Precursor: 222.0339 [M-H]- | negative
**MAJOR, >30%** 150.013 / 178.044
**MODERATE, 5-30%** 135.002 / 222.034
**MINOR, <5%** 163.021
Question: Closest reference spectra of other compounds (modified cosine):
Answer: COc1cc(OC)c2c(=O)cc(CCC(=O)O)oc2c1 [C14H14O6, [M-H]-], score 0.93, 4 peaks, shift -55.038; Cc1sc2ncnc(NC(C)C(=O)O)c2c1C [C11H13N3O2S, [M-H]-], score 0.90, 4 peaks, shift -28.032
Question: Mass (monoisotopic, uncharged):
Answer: 223.0415
Question: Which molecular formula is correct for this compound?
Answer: C9H9N3O2S
Question: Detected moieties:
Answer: carboxylic acid, thiophene, pyrimidine
Question: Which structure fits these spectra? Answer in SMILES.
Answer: c1(NC(C)C(=O)O)ncnc2sccc12
Question: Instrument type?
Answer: Orbitrap ID-X
Question: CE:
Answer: NCE 30%
